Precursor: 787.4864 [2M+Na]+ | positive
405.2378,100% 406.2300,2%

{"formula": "C21H30N6O", "fragments": "405.2378 C21H30N6NaO+", "rdbe": "10", "instrument": "Bruker timsTOF Pro 2", "collision_energy": "40 eV", "ccs": "277.2"}
